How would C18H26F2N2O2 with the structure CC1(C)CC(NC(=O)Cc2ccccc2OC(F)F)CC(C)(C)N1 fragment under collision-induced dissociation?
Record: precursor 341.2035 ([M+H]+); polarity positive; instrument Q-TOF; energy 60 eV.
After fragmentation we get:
Product m/z: 79.055; 81.071; 84.081; 107.050; 109.045; 123.117; 135.045; 157.046
norm. int.: 202; 443; 999; 96; 958; 102; 100; 220
ann: -; C6H9+; C5H10N+; C7H7O+; -; C9H15+; C8H7O2+; C8H7F2O+
CCS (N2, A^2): 175.1
